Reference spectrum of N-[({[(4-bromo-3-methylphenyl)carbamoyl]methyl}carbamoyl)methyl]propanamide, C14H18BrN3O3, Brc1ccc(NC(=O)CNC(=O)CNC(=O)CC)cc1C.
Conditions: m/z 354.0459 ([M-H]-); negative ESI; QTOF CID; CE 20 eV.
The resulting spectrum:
112.041: 6, 113.036: 3, 125.072: 4, 128.037: 3, 169.062: 33, 183.978: 9, 240.999: 92, 354.046: 100
CCS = 182.5
